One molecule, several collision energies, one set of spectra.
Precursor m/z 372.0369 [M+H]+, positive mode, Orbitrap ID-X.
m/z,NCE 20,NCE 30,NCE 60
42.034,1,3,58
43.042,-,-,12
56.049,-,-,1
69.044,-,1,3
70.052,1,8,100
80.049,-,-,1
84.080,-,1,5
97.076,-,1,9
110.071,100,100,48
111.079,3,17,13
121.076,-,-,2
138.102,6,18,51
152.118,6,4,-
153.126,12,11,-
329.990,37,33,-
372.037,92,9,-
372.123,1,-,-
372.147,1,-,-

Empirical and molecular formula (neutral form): C14H18BrN3O2S. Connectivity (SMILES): c1cc(S(=O)(=O)Nc2c(C)nn(C(C)C)c2C)ccc1Br.
